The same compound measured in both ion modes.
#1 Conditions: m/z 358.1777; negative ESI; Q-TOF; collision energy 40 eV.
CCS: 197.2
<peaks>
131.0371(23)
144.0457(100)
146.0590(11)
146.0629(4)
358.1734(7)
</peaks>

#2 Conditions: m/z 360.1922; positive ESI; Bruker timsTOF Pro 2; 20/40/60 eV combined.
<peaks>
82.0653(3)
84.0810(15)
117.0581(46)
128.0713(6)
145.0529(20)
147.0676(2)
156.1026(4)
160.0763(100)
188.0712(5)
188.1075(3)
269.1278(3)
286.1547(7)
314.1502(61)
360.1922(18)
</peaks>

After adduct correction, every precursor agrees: 359.1850 from 358.1777 as [M-H]-, 359.1849 from 360.1922 as [M+H]+.
State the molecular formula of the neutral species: C19H25N3O4
Fragment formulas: from the [M-H]- precursor, 146.0629 C9H8NO-, 144.0457 C9H6NO-
Assigned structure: c1cc2cc(OC)ccc2n1CC(=O)NC1CCN(C(=O)OCC)CC1
